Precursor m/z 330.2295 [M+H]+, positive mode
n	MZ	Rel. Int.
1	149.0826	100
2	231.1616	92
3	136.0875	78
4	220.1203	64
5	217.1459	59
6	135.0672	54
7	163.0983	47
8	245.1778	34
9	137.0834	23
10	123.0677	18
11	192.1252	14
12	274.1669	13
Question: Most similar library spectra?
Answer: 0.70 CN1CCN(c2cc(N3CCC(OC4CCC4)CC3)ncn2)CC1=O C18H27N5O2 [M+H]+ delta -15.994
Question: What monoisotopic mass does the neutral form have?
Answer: 329.2216
Question: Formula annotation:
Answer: C18H27N5O
Question: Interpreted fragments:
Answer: 245.1778 C14H21N4+; 231.1616 C13H19N4+; 220.1203 C10H14N5O+; 217.1459 C12H17N4+; 163.0983 C8H11N4+; 149.0826 C7H9N4+; 136.0875 C7H10N3+; 135.0672 C6H7N4+
Question: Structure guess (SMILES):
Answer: CC1CCN(c2cc(N3CCN(C)C(=O)C3)ncn2)CC12CCC2
Question: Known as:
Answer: 1-methyl-4-(6-{9-methyl-6-azaspiro[3.5]nonan-6-yl}pyrimidin-4-yl)piperazin-2-one
Question: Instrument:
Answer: Bruker timsTOF Pro 2
Question: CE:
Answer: 60 eV
Question: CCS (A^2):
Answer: 187.5
